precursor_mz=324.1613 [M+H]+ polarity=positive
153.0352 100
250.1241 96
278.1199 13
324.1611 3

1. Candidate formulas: C14H23F2NO5 (-1.3 ppm), C11H26N5O2PS (-1.4 ppm), C17H22FNO4 (+2.3 ppm), C7H21ClF3N9 (-6.3 ppm), C14H22N5O2P (+9.0 ppm); 31 CHNOPSFCl formulas within 10 ppm
2. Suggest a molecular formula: C17H22FNO4
3. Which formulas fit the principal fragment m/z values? 278.1199 C15H17FNO3+; 250.1241 C14H17FNO2+; 153.0352 C8H6FO2+
4. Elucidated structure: CCOC(=O)C1(NC(=O)c2ccc(OC)c(F)c2)CCCCC1
5. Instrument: Bruker timsTOF Pro 2
6. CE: 20 eV
7. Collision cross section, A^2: 193.4
